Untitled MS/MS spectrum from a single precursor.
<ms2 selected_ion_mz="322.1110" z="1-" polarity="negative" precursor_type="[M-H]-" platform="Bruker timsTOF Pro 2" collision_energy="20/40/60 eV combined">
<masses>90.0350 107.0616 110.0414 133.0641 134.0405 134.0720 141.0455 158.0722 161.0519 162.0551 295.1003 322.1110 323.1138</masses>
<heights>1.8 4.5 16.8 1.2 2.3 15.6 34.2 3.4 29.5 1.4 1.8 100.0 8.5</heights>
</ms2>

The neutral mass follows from [M-H]- as 322.1110 + 1.0073 = 323.1183 Da.
Formula: C17H14FN5O, +0.1 ppm, RDBE 13 (one of 44 candidates at 10 ppm).
Working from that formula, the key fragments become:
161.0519 C9H6FN2-, loss of C8H7N3O
158.0722 C9H8N3-, loss of C8H5FN2O
141.0455 C9H5N2-, loss of C8H8FN3O
134.0720 C7H8N3-, loss of C10H5FN2O
107.0616 C6H7N2-, loss of C11H6FN3O
Assign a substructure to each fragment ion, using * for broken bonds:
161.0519 *c1cnn(-c2ccccc2F)c1
141.0455 *c1cnn(-c2ccccc2*)c1
134.0720 *Nc1cnc(C2CC2)nc1
Answer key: N-(2-cyclopropylpyrimidin-5-yl)-1-(2-fluorophenyl)-1H-pyrazole-4-carboxamide (C17H14FN5O); SMILES O=C(Nc1cnc(C2CC2)nc1)c1cnn(-c2ccccc2F)c1
